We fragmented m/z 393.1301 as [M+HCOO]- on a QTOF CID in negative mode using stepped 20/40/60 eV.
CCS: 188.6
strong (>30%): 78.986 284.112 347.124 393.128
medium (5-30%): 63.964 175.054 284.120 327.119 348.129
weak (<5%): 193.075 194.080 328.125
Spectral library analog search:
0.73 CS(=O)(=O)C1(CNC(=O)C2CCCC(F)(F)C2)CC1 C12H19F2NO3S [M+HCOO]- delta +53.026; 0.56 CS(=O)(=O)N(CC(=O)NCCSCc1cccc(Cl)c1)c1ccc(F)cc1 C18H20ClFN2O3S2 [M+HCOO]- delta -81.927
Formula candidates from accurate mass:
C15H22F2N2O3S (-0.1 ppm), C20H25ClOS (+1.2 ppm), C11H25ClN2O8 (+5.6 ppm); 83 CHNOPSFCl formulas within 10 ppm
What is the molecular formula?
C15H22F2N2O3S
Compound:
1-[1-(2,4-difluorophenyl)propyl]-3-(4-methanesulfonylbutan-2-yl)urea
Any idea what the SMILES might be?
CCC(NC(=O)NC(C)CCS(C)(=O)=O)c1ccc(F)cc1F
